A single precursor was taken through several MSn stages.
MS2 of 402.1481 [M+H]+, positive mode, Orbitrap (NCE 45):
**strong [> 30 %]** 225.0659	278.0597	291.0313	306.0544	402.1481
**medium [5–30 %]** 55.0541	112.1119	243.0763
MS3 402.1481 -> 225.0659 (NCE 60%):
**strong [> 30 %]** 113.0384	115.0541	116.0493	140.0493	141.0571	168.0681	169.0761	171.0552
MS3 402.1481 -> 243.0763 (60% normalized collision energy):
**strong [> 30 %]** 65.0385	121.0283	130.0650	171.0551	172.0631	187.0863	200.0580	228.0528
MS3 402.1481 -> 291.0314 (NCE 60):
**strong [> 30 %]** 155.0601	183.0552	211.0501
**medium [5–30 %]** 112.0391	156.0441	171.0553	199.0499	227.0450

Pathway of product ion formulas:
C20H24N3O4S+ -(C7H15NO2S)-> C13H9N2O2+
1. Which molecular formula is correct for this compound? C20H23N3O4S
2. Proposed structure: CN1C(=O)c2cc(S(=O)(=O)NC3CCCCCC3)ccc2Oc2cccnc21
3. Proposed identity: N-cycloheptyl-11-methyl-10-oxo-10,11-dihydropyrido[3,2-b][1,4]benzoxazepine-8-sulfonamide
